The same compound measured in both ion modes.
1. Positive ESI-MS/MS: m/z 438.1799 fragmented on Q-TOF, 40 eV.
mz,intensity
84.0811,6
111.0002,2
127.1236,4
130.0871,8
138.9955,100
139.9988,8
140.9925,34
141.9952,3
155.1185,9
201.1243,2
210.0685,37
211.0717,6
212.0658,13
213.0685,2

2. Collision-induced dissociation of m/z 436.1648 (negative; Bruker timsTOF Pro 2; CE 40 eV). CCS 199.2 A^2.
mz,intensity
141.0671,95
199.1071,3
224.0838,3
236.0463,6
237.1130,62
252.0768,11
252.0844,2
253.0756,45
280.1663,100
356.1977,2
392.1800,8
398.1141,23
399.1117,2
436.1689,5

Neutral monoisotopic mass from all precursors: 437.1726 from 438.1799 as [M+H]+; 437.1721 from 436.1648 as [M-H]-.
Which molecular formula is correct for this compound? C21H28ClN3O5
Top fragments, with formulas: from the [M+H]+ precursor, 210.0685 C11H13ClNO+; 155.1185 C8H15N2O+; 138.9955 C7H4ClO+; 130.0871 C6H12NO2+; 84.0811 C5H10N+
Inferred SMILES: CC(C)C(NC(=O)c1ccccc1Cl)C(=O)NC1CCN(C(C(=O)O)C(C)C)C1=O
Which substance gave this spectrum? 2-(3-{2-[(2-chlorophenyl)formamido]-3-methylbutanamido}-2-oxopyrrolidin-1-yl)-3-methylbutanoic acid
